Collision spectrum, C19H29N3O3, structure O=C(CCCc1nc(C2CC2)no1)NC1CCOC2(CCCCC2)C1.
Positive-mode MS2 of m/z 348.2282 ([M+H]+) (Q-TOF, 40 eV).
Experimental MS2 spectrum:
peak_mz = np.array([135.117,179.082,93.069,79.054,107.086,109.102,81.070,91.055,153.129,125.071,83.059,151.085,77.040,137.071,151.052,111.054])
intensity = np.array([100.0,60.0,48.6,46.7,45.9,37.6,29.5,19.1,18.8,17.9,15.0,10.2,9.5,8.7,5.8,5.0])
annotation = ["C10H15+","C9H11N2O2+","C7H9+","C6H7+","C8H11+","C8H13+","C6H9+","C7H7+","C10H17O+","C6H9N2O+","C4H7N2+","C8H11N2O+","C6H5+","C7H9N2O+","C7H7N2O2+","C5H7N2O+"]
CCS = 192.7
